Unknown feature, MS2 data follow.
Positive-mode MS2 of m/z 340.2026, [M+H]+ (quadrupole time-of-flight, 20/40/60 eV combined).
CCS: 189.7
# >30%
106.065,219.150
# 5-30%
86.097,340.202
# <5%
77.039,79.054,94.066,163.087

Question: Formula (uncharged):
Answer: C20H25N3O2
Question: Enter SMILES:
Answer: CC(C)CN(CC(=O)Nc1ccccc1)CC(=O)Nc1ccccc1
